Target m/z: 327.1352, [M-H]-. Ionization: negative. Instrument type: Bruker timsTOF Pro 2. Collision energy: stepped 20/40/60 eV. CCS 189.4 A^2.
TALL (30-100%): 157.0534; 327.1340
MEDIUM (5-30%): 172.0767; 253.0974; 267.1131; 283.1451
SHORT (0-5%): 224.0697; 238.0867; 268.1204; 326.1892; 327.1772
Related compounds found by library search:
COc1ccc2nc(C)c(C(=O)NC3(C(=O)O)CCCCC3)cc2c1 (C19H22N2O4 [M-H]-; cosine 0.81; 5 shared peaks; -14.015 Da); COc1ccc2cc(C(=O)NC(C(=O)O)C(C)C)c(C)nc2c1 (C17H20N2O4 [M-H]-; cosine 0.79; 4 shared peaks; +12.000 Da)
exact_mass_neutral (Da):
328.1423
Neutral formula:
C18H20N2O4
How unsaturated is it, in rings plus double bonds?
10
What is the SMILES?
COc1ccc2nc(C)c(C(=O)N3CCC(C(=O)O)CC3)cc2c1
